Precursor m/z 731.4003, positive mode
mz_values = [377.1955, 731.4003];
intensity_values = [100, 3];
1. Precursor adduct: [2M+Na]+
2. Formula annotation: C20H26N4O2
3. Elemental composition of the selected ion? C40H52N8NaO4+
4. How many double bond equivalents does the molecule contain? 10
5. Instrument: Bruker timsTOF Pro 2
6. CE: 20 eV
7. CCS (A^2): 281.9
